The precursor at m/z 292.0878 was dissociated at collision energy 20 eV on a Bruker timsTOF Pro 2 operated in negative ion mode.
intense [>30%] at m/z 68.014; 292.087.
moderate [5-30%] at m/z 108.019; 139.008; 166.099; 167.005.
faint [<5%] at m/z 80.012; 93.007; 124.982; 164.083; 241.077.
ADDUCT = [M-H]-
FORMULA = C12H15N5O2S
FRAGMENTS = 167.005 C5H3N4OS-; 139.008 C4H3N4S-; 68.014 C3H2NO-
GROUPS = lactam
SMILES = CC(C)N1CC(Nc2nnc(-c3ccon3)s2)CC1=O
NAME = 4-{[5-(1,2-oxazol-3-yl)-1,3,4-thiadiazol-2-yl]amino}-1-(propan-2-yl)pyrrolidin-2-one
